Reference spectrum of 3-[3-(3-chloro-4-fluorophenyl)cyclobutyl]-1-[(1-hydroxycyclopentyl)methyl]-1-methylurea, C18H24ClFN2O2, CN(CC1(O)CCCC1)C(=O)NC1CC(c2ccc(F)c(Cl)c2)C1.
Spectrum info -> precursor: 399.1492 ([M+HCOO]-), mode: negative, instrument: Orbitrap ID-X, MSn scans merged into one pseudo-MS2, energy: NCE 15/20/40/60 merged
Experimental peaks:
peak_mz:
41.9983,44.9977,83.0501,113.0721,128.1081,197.1294,269.0860,353.1435
Relative intensity:
14,100,3,16,26,4,4,80
assignment:
CNO-,-,C5H7O-,C5H9N2O-,C7H14NO-,C10H17N2O2-,C13H15ClFN2O-,C18H23ClFN2O2-
